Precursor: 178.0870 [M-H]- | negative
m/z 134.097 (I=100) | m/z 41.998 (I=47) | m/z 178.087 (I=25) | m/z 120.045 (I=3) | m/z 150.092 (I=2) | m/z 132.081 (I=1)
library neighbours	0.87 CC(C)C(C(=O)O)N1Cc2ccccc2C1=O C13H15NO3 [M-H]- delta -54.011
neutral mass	179.0946
formula	C10H13NO2
rdbe	5
smiles	C1CC2CCC1C(C#N)(C(=O)O)C2
instrument	Orbitrap ID-X
collision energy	merged NCE 15/20/60
